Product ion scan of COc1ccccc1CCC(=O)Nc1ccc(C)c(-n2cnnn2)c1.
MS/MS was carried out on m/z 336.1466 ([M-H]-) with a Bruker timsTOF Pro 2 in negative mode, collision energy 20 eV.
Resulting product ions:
INTENSE, over 30%: 146.073 336.147 [C18H18N5O2-] 308.141 145.065 [C10H9O-] 160.088. MODERATE, 5 to 30%: 158.036 147.045 [C9H7O2-] 131.049 [C9H7O-] 281.129 172.052.
